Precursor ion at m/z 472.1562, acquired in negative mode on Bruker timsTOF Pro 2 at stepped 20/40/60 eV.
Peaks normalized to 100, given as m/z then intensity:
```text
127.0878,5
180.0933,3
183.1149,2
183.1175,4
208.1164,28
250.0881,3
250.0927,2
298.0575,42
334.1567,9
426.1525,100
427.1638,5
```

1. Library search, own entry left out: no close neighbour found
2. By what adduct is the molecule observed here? [M+HCOO]-
3. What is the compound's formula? C19H29N3O4S2
4. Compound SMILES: C(C)(C(=O)N1CCN(C(C)=O)CC1)S(=O)(=O)Cc1csc(C2CCCCC2)n1
